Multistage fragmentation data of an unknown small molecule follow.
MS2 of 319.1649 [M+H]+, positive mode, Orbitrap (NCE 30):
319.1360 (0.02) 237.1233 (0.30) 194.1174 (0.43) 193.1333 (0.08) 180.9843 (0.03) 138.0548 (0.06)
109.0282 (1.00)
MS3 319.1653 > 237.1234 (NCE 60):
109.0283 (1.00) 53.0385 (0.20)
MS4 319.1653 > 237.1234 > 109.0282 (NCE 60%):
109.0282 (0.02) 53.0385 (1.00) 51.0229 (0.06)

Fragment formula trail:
C17H23N2O4+ -(C5H6O)-> C12H17N2O3+ -(C6H12N2O)-> C6H5O2+
1. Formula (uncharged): C17H22N2O4
2. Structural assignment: Cc1ccc(C(=O)NCC(C)(C)CNC(=O)c2ccc(C)o2)o1
3. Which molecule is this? N-{2,2-dimethyl-3-[(5-methyl-2-furoyl)amino]propyl}-5-methyl-2-furamide
